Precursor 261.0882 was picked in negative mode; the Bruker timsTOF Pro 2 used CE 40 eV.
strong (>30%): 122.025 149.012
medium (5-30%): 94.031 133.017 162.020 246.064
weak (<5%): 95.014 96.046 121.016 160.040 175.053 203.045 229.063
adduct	[M-H]-
formula	C13H14N2O4
smiles	COc1ccc(O)c(NC(=O)c2oc(C)nc2C)c1
